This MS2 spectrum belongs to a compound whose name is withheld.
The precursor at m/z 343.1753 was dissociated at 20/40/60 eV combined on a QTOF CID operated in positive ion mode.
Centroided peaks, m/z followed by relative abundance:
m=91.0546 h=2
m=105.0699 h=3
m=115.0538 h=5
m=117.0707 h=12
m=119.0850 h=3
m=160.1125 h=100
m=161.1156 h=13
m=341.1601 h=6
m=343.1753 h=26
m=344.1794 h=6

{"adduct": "[M+H]+", "formula": "C18H22N4O3", "smiles": "C1c2ccccc2CCN1C(C)C(=O)N1CCC2(C1)NC(=O)NC2=O"}
